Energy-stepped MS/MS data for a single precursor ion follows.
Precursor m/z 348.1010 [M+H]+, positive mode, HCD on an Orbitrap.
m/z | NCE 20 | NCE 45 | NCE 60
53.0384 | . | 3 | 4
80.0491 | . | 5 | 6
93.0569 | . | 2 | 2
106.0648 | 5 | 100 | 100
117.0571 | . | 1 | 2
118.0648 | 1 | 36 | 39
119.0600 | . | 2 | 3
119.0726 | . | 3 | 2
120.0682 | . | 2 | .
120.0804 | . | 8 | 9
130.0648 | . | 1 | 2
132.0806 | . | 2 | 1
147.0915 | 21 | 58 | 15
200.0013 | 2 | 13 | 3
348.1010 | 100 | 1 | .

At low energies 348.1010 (C16H18N3O4S+) dominates the spectrum; 106.0648 (C7H8N+) does so at high energies.
FRAGMENTS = 200.0013 C7H6NO4S+, 147.0915 C9H11N2+, 118.0648 C8H8N+, 106.0648 C7H8N+
FORMULA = C16H17N3O4S
SMILES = Cc1cccc([N+](=O)[O-])c1S(=O)(=O)N1CCC(c2ccccn2)C1
